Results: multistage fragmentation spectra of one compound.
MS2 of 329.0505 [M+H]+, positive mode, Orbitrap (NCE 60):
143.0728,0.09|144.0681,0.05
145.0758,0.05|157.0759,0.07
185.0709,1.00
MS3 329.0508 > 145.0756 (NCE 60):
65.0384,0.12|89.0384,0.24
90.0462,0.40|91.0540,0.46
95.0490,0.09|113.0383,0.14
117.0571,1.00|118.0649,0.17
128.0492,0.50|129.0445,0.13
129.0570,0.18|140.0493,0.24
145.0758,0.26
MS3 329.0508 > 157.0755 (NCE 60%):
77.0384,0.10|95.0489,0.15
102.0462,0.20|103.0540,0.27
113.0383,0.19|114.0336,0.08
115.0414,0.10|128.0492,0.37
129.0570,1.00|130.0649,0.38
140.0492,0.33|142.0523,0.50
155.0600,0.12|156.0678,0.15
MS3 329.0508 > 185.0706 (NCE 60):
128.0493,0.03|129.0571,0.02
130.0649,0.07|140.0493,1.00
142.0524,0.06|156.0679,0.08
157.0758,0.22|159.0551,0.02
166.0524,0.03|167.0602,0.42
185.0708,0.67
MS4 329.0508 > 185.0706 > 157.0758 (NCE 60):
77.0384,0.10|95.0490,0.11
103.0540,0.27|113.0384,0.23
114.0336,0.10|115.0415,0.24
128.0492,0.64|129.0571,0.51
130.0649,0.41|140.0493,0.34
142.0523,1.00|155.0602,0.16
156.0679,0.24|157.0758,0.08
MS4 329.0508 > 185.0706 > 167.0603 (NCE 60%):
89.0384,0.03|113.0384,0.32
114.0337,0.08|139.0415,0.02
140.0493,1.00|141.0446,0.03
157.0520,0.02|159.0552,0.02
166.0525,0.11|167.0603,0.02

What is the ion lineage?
C17H14ClN2OS+ -(C8H5ClOS)-> C9H9N2+
C17H14ClN2OS+ -(C7H5ClOS)-> C10H9N2+
C17H14ClN2OS+ -(C6H5ClS)-> C11H9N2O+ -(CO)-> C10H9N2+
C17H14ClN2OS+ -(C6H5ClS)-> C11H9N2O+ -(H2O)-> C11H7N2+
Formula: C17H13ClN2OS
Smiles: O=C(CSc1ccc(Cl)cc1)Nc1cccc2ncccc12
Name: 2-[(4-chlorophenyl)sulfanyl]-N-(5-quinolinyl)acetamide
